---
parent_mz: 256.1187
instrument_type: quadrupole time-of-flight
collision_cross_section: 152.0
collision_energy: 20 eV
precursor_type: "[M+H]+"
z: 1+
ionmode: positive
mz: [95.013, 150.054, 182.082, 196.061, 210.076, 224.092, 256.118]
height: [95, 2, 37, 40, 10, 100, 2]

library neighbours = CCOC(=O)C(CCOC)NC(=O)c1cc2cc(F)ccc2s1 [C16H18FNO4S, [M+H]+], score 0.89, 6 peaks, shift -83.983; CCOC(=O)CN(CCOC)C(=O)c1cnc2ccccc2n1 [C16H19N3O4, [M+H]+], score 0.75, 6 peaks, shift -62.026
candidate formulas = C12H17NO5 (+2.9 ppm), C10H19F2NO2S (+3.8 ppm), C10H14FN5O2 (-6.8 ppm), C12H18ClN3O (-9.5 ppm); 12 CHNOPSFCl formulas within 10 ppm
formula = C12H17NO5
rdbe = 5
smiles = CCOC(=O)CN(CCOC)C(=O)c1ccoc1
